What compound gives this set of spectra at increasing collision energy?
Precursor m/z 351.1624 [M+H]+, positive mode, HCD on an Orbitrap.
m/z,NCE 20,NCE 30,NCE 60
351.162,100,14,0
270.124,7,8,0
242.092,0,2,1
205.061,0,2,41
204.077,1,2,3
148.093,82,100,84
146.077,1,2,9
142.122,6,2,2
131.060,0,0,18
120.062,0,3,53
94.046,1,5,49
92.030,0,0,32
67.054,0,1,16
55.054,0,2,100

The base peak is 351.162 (C17H21F2N4O2+) when the collision energy is low and 55.054 (C4H7+) when it is high.
What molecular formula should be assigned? C17H20F2N4O2
Structure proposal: Cc1cc(-c2nc(C(=O)NC3CCN(CC(F)F)CC3)co2)ccn1
